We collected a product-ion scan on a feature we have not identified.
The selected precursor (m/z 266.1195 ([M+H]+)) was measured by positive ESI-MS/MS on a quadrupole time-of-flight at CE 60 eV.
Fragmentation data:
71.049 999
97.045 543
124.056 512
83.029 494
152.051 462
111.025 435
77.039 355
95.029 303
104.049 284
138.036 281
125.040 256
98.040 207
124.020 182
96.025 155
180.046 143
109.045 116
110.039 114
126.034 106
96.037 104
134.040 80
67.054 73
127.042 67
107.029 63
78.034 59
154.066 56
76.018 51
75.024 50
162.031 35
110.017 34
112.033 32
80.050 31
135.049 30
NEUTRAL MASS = 265.1114
PRECURSOR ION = C14H17FNO3+
FRAGMENTS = 124.056 C7H7FN+, 97.045 C6H6F+, 71.049 C4H7O+
DIAGNOSTIC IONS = 77.039 = phenyl
FORMULA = C14H16FNO3
RDBE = 7
GROUPS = amide, benzene ring, aryl fluoride
SMILES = c1cc(F)cc2c1OCCN2C(=O)CC1CCCO1
NAME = 1-(6-fluoro-3,4-dihydro-2H-1,4-benzoxazin-4-yl)-2-(oxolan-2-yl)ethan-1-one
